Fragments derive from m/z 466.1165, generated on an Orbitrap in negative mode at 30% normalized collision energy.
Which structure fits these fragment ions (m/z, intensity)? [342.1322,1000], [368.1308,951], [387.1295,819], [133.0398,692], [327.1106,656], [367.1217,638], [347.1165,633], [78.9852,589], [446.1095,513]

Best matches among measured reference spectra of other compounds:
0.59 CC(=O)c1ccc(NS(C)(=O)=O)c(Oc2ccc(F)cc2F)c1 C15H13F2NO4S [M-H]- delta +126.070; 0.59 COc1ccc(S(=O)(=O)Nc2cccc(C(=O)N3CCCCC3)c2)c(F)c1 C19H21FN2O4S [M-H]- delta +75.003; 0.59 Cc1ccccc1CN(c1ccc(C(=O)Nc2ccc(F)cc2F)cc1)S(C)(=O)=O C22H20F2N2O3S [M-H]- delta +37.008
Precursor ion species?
[M-H]-
State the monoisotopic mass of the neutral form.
467.1239
Which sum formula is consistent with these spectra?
C20H20F3N5O3S
Fragment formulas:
446.1095 C20H18F2N5O3S-
Neutral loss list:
FH (hydrogen fluoride) to 446.1095
Output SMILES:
CN(c1cccc(CNc2nc(Nc3ccc(O)cc3)ncc2C(F)(F)F)c1)S(C)(=O)=O
